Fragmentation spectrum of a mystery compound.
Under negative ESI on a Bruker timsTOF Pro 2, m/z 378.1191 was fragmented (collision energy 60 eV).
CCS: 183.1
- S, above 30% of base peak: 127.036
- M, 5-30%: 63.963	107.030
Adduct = [M+HCOO]-
Precursor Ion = C16H22F2NO5S-
Fragments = 127.036 C7H5F2-; 107.030 C7H4F-; 63.963 O2S-
Formula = C15H21F2NO3S
Rdbe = 5
Smiles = CC(C)(C)N(CCS(C)(=O)=O)C(=O)Cc1ccc(F)c(F)c1
Name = N-tert-butyl-2-(3,4-difluorophenyl)-N-(2-methanesulfonylethyl)acetamide
